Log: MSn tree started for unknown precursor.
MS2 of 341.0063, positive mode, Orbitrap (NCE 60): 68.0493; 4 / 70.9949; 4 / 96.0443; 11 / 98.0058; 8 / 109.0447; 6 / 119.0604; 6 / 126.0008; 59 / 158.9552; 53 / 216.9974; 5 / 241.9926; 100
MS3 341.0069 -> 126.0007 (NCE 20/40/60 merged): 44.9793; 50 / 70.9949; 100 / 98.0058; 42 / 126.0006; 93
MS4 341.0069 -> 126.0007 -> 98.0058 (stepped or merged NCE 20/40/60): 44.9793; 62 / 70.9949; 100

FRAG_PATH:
C12H14BrN4OS+ -(C7H10BrN3)-> C5H4NOS+ -(CO)-> C4H4NS+
Q: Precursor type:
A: [M+H]+
Q: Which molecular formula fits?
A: C12H13BrN4OS
Q: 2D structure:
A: Cc1ncsc1C(=O)N1CC(Cn2cc(Br)cn2)C1
